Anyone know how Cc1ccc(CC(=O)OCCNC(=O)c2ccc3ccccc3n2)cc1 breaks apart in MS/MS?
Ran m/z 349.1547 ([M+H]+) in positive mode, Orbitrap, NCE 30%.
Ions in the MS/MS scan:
[105.0698, 7.0];[146.0599, 5.2];[174.0551, 21.8];[199.0866, 100.0];[217.0973, 28.1]
